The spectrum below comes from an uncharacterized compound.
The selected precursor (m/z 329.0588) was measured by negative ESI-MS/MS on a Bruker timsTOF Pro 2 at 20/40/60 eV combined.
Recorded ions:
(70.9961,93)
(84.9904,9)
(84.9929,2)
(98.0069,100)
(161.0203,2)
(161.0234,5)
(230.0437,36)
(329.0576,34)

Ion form [M-H]-; neutral M computed as 329.0588 + 1.0073 = 330.0661.
formula_candidates=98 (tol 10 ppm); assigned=C14H13F3N2O2S; error=+3.3 ppm; rdbe=8
With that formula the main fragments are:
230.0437 C10H7F3NO2-, loss of C4H5NS
98.0069 C4H4NS-, loss of C10H8F3NO2
84.9904 CF3O-, loss of C13H12N2OS
Q: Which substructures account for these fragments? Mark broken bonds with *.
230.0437 *C(=O)NC(C)c1ccc(OC(F)(F)F)cc1
98.0069 *c1scnc1C
84.9904 *OC(F)(F)F
Pretty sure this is Cc1ncsc1C(=O)NC(C)c1ccc(OC(F)(F)F)cc1 - formula checks out as C14H13F3N2O2S.
